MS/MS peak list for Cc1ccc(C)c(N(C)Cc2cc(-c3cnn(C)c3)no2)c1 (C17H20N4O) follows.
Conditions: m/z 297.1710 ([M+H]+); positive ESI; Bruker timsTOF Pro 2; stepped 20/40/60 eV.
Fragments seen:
{"mz": [135.1049, 120.0815, 148.1129, 134.0971, 297.1722, 132.0813, 105.0704, 91.0548, 162.0673, 118.0782, 77.0388, 133.0886], "height": [1.00, 0.63, 0.29, 0.14, 0.06, 0.04, 0.03, 0.03, 0.03, 0.03, 0.02, 0.02], "label": ["C9H13N+", "C8H10N+", "C10H14N+", "C9H12N+", "C17H21N4O+", "C9H10N+", "C8H9+", "C7H7+", "C8H8N3O+", "C9H10+", "C6H5+", "C9H11N+"]}
